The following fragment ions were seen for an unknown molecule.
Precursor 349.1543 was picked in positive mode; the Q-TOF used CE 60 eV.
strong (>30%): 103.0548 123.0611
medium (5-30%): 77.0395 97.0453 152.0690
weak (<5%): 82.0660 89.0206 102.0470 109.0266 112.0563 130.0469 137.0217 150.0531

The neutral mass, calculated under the [M+H]+ assumption, is 349.1543 - 1.0073 = 348.1470 Da.
Mass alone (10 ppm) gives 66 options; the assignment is C16H20F4N2O2, error +2.7 ppm, RDBE 6.
Peak-by-peak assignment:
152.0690 C6H9F3N+, loss of C10H12FNO2
150.0531 C6H7F3N+, loss of C10H14FNO2
109.0266 C4H4F3+, loss of C12H17FN2O2
97.0453 C6H6F+, loss of C10H15F3N2O2
Interpreted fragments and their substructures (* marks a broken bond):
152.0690 *C1CN(C)CC1C(F)(F)F
150.0531 *C1CN(C)CC1C(F)(F)F
97.0453 *c1ccc(F)c(*)c1
The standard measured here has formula C16H20F4N2O2 and structure COCc1cc(CNC(=O)C2CN(C)CC2C(F)(F)F)ccc1F.
